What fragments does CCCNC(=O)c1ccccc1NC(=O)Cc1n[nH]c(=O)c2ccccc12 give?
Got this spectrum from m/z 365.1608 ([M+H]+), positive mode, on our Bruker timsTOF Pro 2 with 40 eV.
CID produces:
LARGE [> 30 %]: 120.045 [C7H6NO+]; 159.056 [C9H7N2O+]; 187.051 [C10H7N2O2+]; 306.087 [C17H12N3O3+]
MEDIUM [5–30 %]: 103.054; 131.049 [C9H7O+]; 146.024 [C8H4NO2+]; 288.078 [C17H10N3O2+]; 289.061 [C17H9N2O3+]
SMALL [≤ 5 %]: 92.049 [C6H6N+]; 130.029 [C8H4NO+]; 131.060 [C8H7N2+]; 132.047 [C8H6NO+]; 179.119 [C10H15N2O+]
Ion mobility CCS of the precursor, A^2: 193.2
